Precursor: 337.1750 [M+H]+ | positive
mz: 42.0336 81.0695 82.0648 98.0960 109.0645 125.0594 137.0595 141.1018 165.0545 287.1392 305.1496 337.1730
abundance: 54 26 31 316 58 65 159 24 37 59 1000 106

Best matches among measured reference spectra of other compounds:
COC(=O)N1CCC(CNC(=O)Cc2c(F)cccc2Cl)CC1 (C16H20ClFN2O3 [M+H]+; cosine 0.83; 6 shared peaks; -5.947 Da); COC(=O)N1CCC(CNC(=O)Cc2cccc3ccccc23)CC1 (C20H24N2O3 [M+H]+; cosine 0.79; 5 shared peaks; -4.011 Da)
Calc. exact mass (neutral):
336.1685
Write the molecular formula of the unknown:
C17H24N2O5
Annotated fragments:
305.1496 C16H21N2O4+, 287.1392 C16H19N2O3+, 165.0545 C9H9O3+, 137.0595 C8H9O2+, 125.0594 C7H9O2+, 109.0645 C7H9O+, 98.0960 C6H12N+, 42.0336 C2H4N+
Total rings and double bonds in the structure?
7
Molecular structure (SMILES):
O(CC(=O)NCC1CCN(C(=O)OC)CC1)c1cccc(OC)c1
Instrument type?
Orbitrap ID-X
Energy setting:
merged NCE 15/20/60
